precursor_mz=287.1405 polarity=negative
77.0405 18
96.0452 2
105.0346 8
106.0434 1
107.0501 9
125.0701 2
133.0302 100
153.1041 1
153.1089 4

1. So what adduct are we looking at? [M-H]-
2. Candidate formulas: C16H20N2O3 (+1.3 ppm), C14H25O4P (-4.4 ppm), C10H21N6O2P (+4.9 ppm), C11H20F4N2O2 (+5.9 ppm), C9H17FN8O2 (+6.7 ppm); 20 CHNOPSFCl formulas within 10 ppm
3. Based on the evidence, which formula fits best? C16H20N2O3
4. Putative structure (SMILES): O=C(NC1CC1)C1CCCN1C(=O)Cc1ccccc1O
5. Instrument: Bruker timsTOF Pro 2
6. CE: 60 eV
7. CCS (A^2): 167.2
